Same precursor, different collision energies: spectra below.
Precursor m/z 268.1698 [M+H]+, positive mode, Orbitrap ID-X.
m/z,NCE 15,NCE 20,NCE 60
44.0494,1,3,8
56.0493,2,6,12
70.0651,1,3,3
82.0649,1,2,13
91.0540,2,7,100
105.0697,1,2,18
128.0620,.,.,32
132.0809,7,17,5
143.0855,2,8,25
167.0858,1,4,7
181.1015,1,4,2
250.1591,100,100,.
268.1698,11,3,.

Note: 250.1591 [C18H20N+] is the top peak at low CE, replaced by 91.0540 [C7H7+] once the energy is high.
Composition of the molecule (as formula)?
C18H21NO
Q: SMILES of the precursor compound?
OC(c1ccccc1)(c1ccccc1)C1CCNCC1
Proper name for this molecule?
Azacyclonol
